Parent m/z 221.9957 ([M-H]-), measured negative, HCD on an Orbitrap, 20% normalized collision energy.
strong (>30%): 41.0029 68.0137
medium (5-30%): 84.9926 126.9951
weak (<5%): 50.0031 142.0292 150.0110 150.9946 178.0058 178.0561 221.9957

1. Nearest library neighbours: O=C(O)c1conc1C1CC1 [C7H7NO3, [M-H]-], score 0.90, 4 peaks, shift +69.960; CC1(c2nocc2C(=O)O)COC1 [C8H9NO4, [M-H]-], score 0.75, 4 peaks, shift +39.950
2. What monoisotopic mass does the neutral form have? 223.0036
3. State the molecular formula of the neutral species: C10H6ClNO3
4. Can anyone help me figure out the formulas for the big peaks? 178.0058 C9H5ClNO-; 142.0292 C9H4NO-; 68.0137 C3H2NO-
5. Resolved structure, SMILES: O=C(O)c1conc1-c1ccc(Cl)cc1
